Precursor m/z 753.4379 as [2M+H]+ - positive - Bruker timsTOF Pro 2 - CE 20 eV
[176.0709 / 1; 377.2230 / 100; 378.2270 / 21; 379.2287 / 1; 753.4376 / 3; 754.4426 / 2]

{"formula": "C24H28N2O2", "fragments": "377.2230 C24H29N2O2+", "name": "4-(2-carbamoylethyl)-N-cyclopropyl-N-[3-(2-methylphenyl)cyclobutyl]benzamide", "smiles": "c1(C2CC(N(C(=O)c3ccc(CCC(N)=O)cc3)C3CC3)C2)ccccc1C"}
